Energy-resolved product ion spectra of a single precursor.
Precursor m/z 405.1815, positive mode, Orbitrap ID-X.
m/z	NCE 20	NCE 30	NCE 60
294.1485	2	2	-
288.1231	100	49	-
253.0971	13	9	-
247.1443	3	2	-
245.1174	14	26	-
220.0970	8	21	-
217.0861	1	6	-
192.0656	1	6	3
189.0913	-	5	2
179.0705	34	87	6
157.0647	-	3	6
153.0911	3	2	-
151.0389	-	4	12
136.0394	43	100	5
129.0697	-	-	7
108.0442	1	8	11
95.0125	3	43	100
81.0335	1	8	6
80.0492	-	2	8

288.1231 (C16H18NO4+) dominates at low energy and 95.0125 (C5H3O2+) at high energy.
Adduct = [M+H]+
Formula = C24H24N2O4
Smiles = COc1cc(C(CNC(=O)c2ccco2)c2c[nH]c3ccccc23)ccc1OCC
